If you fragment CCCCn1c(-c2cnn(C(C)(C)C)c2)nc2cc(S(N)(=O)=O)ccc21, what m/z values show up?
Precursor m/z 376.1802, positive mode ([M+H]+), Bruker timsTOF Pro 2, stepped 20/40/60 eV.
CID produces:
high: m/z 376.181, 320.118, 264.056, 184.075
mid: m/z 183.067
low: m/z 157.065, 199.063, 156.063, 247.029
